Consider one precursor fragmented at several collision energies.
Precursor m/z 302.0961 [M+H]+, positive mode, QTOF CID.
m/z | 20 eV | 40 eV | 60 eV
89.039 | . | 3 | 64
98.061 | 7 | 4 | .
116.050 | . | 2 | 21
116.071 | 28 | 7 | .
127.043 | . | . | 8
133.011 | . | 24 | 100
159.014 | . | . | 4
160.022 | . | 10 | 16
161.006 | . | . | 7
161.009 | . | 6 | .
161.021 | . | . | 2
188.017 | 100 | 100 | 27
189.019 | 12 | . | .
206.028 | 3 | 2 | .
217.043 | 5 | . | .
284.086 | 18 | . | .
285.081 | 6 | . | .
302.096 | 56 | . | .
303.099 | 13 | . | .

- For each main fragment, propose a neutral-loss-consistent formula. 284.086 C15H14N3OS+, 188.017 C10H6NOS+, 160.022 C9H6NS+
- Suggest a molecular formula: C15H15N3O2S
- Tentative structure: NC(=O)CC1CN(C(=O)c2ncsc2-c2ccccc2)C1
